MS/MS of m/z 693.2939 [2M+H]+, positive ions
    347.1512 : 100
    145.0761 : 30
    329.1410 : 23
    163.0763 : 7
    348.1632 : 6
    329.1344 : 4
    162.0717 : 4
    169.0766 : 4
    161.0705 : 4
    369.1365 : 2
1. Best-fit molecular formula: C20H18N4O2
2. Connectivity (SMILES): Cc1[nH]c(=O)c(C#N)c(C)c1CCC(=O)Nc1cccc2cccnc12
3. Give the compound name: 3-(5-cyano-2,4-dimethyl-6-oxo-1,6-dihydropyridin-3-yl)-N-(quinolin-8-yl)propanamide
4. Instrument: Bruker timsTOF Pro 2
5. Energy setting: 20/40/60 eV combined
6. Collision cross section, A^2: 256.8
